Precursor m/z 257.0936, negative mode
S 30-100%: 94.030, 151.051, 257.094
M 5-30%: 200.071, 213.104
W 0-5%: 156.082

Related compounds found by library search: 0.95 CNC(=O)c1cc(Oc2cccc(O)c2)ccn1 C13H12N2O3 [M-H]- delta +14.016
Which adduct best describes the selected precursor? [M-H]-
Formula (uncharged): C14H14N2O3
Main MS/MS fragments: 213.104 C13H13N2O-; 151.051 C7H7N2O2-; 94.030 C5H4NO-
Please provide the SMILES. CNC(=O)c1cc(Oc2cccc(O)c2C)ccn1
MS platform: Bruker timsTOF Pro 2
Which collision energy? stepped 20/40/60 eV
Collision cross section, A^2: 164.9
